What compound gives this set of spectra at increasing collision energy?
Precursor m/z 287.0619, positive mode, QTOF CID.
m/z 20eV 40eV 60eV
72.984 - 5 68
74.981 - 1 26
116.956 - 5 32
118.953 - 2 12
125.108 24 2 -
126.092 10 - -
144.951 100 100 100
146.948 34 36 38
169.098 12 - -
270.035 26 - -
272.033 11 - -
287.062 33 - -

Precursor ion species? [M+H]+. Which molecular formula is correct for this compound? C12H15ClN2O2S. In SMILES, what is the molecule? C(=O)(c1ccc(Cl)s1)N1CCC(CC(N)=O)CC1. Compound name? 2-[1-(5-chlorothiophene-2-carbonyl)piperidin-4-yl]acetamide.
